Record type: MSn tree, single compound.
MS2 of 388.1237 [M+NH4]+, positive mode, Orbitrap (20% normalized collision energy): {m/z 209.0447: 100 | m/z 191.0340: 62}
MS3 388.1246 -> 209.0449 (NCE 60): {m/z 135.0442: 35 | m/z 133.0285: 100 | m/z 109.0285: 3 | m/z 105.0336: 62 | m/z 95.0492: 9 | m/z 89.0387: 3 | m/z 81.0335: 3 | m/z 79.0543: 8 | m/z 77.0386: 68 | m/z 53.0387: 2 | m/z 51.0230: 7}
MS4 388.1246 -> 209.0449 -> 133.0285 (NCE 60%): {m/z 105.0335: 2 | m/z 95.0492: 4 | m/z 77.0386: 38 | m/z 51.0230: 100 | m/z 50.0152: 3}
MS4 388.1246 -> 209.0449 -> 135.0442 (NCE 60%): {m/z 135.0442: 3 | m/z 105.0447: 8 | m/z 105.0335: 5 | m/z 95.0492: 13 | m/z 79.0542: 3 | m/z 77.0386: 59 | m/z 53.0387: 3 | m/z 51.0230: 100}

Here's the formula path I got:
C16H22NO10+ -(C6H13NO5)-> C10H9O5+ -(C2H4O3)-> C8H5O2+
C16H22NO10+ -(C6H13NO5)-> C10H9O5+ -(C2H2O3)-> C8H7O2+
1. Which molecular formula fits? C16H18O10
2. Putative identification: Thyrsifloside
3. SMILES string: O=C(O)C=Cc1cc2c(cc1OC1OC(CO)C(O)C(O)C1O)OCO2
